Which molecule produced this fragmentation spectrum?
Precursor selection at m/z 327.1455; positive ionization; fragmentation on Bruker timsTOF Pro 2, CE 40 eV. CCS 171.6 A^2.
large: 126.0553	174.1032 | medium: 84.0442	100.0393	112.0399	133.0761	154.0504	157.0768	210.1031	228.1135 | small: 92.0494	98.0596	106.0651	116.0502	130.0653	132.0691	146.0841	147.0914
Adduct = [M+H]+
Formula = C17H18N4O3
Smiles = Cc1ccnn1-c1cccc(NC(=O)CCN2C(=O)CCC2=O)c1
Name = 3-(2,5-dioxopyrrolidin-1-yl)-N-[3-(5-methyl-1H-pyrazol-1-yl)phenyl]propanamide
